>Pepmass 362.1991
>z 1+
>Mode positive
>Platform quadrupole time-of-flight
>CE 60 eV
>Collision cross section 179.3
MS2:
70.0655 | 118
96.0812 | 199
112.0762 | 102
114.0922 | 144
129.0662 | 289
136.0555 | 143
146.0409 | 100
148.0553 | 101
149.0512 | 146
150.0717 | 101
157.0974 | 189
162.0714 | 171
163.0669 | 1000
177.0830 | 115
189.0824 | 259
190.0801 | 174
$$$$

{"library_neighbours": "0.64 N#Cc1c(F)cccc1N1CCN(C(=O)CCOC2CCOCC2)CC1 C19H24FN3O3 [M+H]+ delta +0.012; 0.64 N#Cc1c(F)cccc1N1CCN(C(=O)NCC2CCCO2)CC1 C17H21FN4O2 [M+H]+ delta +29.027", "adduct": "[M+H]+", "formula": "C18H24FN5O2", "fragments": "189.0824 C11H10FN2+, 163.0669 C9H8FN2+, 162.0714 C10H9FN+, 157.0974 C7H13N2O2+, 149.0512 C8H6FN2+, 129.0662 C5H9N2O2+, 114.0922 C6H12NO+, 96.0812 C6H10N+", "smiles": "N#Cc1c(F)cccc1N1CCN(C(=O)NCC2CNCCCO2)CC1"}
